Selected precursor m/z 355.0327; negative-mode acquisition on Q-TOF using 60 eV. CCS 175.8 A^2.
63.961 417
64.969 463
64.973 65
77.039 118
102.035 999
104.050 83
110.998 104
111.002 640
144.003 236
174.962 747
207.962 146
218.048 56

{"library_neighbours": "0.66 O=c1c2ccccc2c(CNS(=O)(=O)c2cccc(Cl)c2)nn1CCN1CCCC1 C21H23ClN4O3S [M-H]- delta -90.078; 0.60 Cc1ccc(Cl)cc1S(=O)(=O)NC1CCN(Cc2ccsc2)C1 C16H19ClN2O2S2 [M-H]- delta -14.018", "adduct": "[M-H]-", "candidate_formulas": "C15H14ClFN2O3S (+0.6 ppm), C8H13F4N2O7P (+0.9 ppm), C10H10FN8O2PS (+8.6 ppm); 159 CHNOPSFCl formulas within 10 ppm", "formula": "C15H14ClFN2O3S", "fragments": "102.035 C7H4N-, 64.969 HO2S-, 63.961 O2S-", "name": "3-[(3-chloro-2-fluorobenzenesulfonamido)methyl]-N-methylbenzamide", "smiles": "CNC(=O)c1cccc(CNS(=O)(=O)c2cccc(Cl)c2F)c1"}
